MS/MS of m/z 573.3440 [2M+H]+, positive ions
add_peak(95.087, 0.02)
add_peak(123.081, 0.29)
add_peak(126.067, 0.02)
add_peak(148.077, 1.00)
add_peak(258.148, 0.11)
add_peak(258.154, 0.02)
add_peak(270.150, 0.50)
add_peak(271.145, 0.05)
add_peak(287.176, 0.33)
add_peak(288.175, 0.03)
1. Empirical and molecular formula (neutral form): C17H22N2O2
2. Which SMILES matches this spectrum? O=C(C1C2CCCCC21)N1CCOc2cc(CN)ccc21
3. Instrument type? Bruker timsTOF Pro 2
4. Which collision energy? 40 eV
5. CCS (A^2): 241.5
